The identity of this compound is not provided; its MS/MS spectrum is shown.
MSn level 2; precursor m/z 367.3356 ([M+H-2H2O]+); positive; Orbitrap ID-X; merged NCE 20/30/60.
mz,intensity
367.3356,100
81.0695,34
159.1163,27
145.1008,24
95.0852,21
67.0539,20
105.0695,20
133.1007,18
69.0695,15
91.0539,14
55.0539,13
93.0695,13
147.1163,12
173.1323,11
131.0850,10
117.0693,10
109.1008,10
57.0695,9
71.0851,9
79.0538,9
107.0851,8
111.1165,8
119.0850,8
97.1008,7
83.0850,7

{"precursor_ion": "C27H43+", "formula": "C27H46O2", "groups": "alcohol, steroid-type tetracycle", "smiles": "CC(C)CCCC(C)C1CCC2C3C(O)C=C4CC(O)CCC4(C)C3CCC12C", "name": "7alpha-Hydroxycholesterol"}
